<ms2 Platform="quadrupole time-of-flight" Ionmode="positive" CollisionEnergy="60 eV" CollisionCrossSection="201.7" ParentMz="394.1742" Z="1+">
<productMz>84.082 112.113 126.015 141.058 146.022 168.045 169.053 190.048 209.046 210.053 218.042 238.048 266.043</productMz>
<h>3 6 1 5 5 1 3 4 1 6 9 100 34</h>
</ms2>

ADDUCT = [M+H]+
NEUTRAL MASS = 393.1664
FORMULA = C20H22F3N3O2
RDBE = 10
GROUPS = amide; tertiary amine; benzene ring; pyridine; piperidine; trifluoromethyl
SMILES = CCN1CCC(NC(=O)c2ccc(Oc3ccc(C(F)(F)F)cn3)cc2)CC1
